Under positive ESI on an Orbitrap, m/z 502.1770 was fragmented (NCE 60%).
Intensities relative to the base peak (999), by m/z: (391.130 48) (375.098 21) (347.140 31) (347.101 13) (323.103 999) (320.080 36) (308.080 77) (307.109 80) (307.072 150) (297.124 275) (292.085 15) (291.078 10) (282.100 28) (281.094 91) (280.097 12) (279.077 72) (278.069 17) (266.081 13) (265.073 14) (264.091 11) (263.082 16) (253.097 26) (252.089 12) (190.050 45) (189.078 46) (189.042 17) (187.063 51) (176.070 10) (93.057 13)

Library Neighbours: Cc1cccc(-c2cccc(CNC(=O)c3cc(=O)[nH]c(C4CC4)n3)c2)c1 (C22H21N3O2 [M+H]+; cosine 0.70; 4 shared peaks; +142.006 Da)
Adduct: [M+H]+
Neutral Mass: 501.1700
Formula: C28H24FN3O5
Fragments: 323.103 C18H15N2O4+; 307.072 C17H11N2O4+; 187.063 C11H9NO2+
Smiles: COc1cc2nccc(Oc3ccc(NC(=O)C4(C(=O)Nc5ccc(F)cc5)CC4)cc3)c2cc1OC
Name: Cabozantinib
